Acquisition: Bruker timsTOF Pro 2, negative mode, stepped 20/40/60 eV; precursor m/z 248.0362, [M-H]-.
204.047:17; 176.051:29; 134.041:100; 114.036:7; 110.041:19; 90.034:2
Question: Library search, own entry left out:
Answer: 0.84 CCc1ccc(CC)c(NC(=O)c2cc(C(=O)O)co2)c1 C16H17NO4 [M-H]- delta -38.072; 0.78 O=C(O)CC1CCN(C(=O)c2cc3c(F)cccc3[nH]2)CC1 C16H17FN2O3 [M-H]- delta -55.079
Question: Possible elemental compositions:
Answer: C12H8FNO4 (-1.0 ppm), C10H8ClN5O (+7.0 ppm), C6H13ClFNO6 (+7.8 ppm); 27 CHNOPSFCl formulas within 10 ppm
Question: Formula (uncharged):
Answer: C12H8FNO4
Question: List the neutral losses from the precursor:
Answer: CO2 (carbon dioxide) to 204.047
Question: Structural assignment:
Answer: O=C(O)c1coc(C(=O)Nc2cccc(F)c2)c1
Question: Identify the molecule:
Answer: 5-[(3-fluorophenyl)carbamoyl]furan-3-carboxylic acid
